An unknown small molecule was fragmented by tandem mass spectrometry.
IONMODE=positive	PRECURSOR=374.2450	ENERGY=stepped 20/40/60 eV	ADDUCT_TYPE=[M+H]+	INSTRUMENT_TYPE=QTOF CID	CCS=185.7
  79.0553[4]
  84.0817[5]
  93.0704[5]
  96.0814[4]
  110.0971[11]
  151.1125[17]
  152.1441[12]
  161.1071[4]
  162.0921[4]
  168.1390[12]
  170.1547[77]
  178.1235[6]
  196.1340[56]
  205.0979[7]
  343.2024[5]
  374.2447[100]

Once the [M+H]+ adduct is accounted for, M = 374.2450 - 1.0073 = 373.2377 Da.
10 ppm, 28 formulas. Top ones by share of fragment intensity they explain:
C19H36NO4P -1.3 ppm, 89%
C21H31N3O3 +3.2 ppm, 95%
C15H32N7O2P +5.9 ppm, 93%
C14H28FN9O2 +7.3 ppm, 91%
Candidate C21H31N3O3 preferred (+3.2 ppm, RDBE 8); candidates such as C15H32N7O2P achieve the same coverage only with more heteroatom kinds.
Consistent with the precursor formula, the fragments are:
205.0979 C11H13N2O2+, loss of C10H19NO
196.1340 C11H18NO2+, loss of C10H14N2O
170.1547 C10H20NO+, loss of C11H12N2O2
168.1390 C10H18NO+, loss of C11H14N2O2
152.1441 C10H18N+, loss of C11H14N2O3
151.1125 C10H15O+, loss of C11H17N3O2
110.0971 C7H12N+, loss of C14H20N2O3
Candidate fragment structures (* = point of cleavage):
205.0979 *C(=O)NCCc1cccc(C(=O)NC)c1
196.1340 *C(=O)N1CCCC(C2CCCCO2)C1
170.1547 *N1CCCC(C2CCCCO2)C1
168.1390 *N1CCCC(C2CCCCO2)C1
Formula C21H31N3O3 - structure N(C)C(=O)c1cccc(CCNC(=O)N2CCCC(C3CCCCO3)C2)c1.
